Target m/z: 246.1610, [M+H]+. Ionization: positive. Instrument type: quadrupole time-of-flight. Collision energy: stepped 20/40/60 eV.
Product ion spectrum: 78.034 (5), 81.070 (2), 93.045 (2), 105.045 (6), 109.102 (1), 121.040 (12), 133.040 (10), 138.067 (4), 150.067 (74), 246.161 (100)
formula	C14H19N3O
groups	amide, pyridine, pyrrolidine
smiles	NC(=O)c1ccnc(N2CCC3CCCCC32)c1
name	2-(octahydro-1H-indol-1-yl)pyridine-4-carboxamide
